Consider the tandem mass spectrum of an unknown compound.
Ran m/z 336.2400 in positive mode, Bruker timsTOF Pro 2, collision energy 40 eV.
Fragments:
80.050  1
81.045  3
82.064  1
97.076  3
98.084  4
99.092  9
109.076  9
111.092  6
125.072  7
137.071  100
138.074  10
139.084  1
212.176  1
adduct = [M+H]+
neutral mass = 335.2321
precursor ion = C17H30N5O2+
formula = C17H29N5O2
smiles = CCC(C)NC(=O)CN1CCN(Cc2cnc3n2CCOC3)CC1
